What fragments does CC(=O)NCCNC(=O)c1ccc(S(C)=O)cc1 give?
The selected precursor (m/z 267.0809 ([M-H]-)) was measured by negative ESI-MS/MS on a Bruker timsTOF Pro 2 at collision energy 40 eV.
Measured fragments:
76.0329(0.03) <C6H4->
123.9993(1.00) <C6H4OS->
138.0152(0.24) <C7H6OS->
148.0408(0.76)
151.9933(0.06) <C7H4O2S->
152.0185(0.04) <C7H6NOS->
180.0133(0.51) <C8H6NO2S->
181.0232(0.07)
210.0475(0.12) <C9H10N2O2S->
252.0549(0.02)
Collision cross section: 166.5
